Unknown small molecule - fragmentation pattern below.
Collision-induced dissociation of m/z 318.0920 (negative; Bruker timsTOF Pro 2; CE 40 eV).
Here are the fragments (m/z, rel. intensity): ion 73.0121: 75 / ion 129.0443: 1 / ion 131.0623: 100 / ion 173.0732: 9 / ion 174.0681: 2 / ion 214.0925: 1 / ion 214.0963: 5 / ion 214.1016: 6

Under [M-H]-, neutral M equals 318.0920 + 1.0073 = 319.0993 Da.
Candidates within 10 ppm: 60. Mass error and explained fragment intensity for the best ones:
C15H17N3O3S +0.7 ppm, 100%
C12H18FN3O4S -2.9 ppm, 100%
C13H22NO4PS -4.5 ppm, 100%
Rather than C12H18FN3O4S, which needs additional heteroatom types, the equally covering C15H17N3O3S is selected (+0.7 ppm, RDBE 9).
Fragment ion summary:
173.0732 C10H9N2O-, loss of C5H7NO2S
131.0623 C8H7N2-, loss of C7H9NO3S
73.0121 C3H5S-, loss of C12H11N3O3
The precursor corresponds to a C15H17N3O3S species with structure C(C(=O)O)C1CSCCN1C(=O)c1cn2c(C)cccc2n1.
